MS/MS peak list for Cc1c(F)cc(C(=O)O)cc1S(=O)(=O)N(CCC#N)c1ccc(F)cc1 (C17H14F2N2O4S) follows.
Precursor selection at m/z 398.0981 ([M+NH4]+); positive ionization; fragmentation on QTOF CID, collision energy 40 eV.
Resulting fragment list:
dominant (above 30% of base peak): m/z 164.075	136.032	124.056 [C7H7FN+]
intermediate (5-30%): m/z 363.061 [C17H13F2N2O3S+]	258.072	152.981	135.024 [C8H4FO+]	123.048
minor (below 5%): m/z 220.057	198.986 [C8H4FO3S+]	122.038	108.036
